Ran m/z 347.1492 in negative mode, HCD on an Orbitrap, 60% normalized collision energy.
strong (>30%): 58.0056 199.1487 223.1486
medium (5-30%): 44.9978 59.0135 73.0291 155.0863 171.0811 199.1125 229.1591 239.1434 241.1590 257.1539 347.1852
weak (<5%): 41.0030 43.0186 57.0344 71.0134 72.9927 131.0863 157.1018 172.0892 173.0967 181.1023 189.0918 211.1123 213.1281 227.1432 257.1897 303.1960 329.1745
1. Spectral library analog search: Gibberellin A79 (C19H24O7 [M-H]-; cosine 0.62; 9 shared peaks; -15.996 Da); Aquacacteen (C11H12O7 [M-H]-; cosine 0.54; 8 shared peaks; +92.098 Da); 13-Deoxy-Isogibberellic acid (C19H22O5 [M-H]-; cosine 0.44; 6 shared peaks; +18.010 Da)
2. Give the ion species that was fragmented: [M-H]-
3. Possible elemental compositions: C18H19F3N4 (+0.8 ppm), C16H16N10 (+1.5 ppm), C19H24O6 (-2.3 ppm); 30 CHNOPSFCl formulas within 5 ppm
4. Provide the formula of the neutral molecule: C19H24O6
5. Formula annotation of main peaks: 257.1539 C17H21O2-; 241.1590 C17H21O-; 239.1434 C17H19O-; 223.1486 C17H19-; 199.1487 C15H19-; 59.0135 C2H3O2-; 58.0056 C2H2O2-; 44.9978 CHO2-
6. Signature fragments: 59.0135 = acetate or sugar cross-ring ion
7. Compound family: Prenol lipids / Diterpenoids
8. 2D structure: C=C1CC23CC1CCC2C12OC(=O)C(C)(C(O)CC1O)C2C3C(=O)O
9. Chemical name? Gibberellin A54
